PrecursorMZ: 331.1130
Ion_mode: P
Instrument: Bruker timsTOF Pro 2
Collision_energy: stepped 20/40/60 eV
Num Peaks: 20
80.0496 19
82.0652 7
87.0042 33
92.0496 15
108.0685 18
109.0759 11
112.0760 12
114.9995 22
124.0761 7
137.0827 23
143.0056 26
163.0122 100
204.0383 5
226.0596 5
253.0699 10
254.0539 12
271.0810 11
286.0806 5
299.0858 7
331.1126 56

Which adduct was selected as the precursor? [M+H]+. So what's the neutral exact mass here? 330.1052. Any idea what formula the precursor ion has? C12H14F3N6O2+. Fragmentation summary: 163.0122 C5H2F3N2O+, 143.0056 C5HF2N2O+, 137.0827 C6H9N4+, 112.0760 C6H10NO+, 80.0496 C5H6N+. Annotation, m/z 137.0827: C6H9N4+. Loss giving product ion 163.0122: C7H12N4O. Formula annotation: C12H13F3N6O2. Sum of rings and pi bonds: 8. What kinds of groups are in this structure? amide, methoxy, pyrrolidine, pyrazole, trifluoromethyl. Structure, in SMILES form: COC1CN(C(=O)c2cc(C(F)(F)F)n[nH]2)CC1c1c[nH]nn1.
